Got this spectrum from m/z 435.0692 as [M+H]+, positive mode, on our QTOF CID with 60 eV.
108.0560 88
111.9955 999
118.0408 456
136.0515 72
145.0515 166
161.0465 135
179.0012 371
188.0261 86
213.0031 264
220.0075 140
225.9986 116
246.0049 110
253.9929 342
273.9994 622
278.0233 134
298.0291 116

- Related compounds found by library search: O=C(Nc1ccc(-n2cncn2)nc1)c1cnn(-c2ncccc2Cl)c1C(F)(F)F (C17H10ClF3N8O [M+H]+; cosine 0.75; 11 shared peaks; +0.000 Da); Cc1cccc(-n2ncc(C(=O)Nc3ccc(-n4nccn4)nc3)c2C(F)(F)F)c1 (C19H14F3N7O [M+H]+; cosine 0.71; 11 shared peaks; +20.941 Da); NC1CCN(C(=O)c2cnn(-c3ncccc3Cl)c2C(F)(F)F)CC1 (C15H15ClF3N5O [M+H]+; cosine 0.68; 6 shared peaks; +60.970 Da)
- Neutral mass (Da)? 434.0618
- what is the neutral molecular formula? C17H10ClF3N8O
- Which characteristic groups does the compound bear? amide; pyridine; pyrazole; trifluoromethyl; aryl chloride
- Proposed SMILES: O=C(Nc1ccc(-n2nccn2)nc1)c1cnn(-c2ncccc2Cl)c1C(F)(F)F
